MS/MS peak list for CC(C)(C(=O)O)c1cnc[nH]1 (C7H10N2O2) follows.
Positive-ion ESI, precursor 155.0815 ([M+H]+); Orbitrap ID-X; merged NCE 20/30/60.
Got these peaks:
55.0543  5 <C4H7+> | 67.0417  8 | 69.0447  9 <C3H5N2+> | 80.0495  2 <C5H6N+> | 81.0448  15 <C4H5N2+>
82.0652  9 | 109.0757  100 <C6H9N2+> | 155.0814  10 <C7H11N2O2+>
